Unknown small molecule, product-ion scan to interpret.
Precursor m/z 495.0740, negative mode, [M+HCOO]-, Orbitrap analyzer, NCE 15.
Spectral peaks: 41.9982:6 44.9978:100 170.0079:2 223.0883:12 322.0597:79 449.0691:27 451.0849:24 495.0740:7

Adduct [M+HCOO]- -> M = 495.0740 - 44.9982 = 450.0758 Da
Elemental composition C20H14F4N4O2S (-3.5 ppm, RDBE 14), picked from 196 formulas within 5 ppm.
Product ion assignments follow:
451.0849 C20H15F4N4O2S-, loss of CO2
449.0691 C20H13F4N4O2S-, loss of formic acid from the adduct (CH2O2)
41.9982 CNO-, loss of C20H15F4N3O3S; cyanate
Compound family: Azolidines / Imidazolidines
This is N-desmethyl enzalutamide (C20H14F4N4O2S): CC1(C)C(=O)N(c2ccc(C#N)c(C(F)(F)F)c2)C(=S)N1c1ccc(C(N)=O)c(F)c1
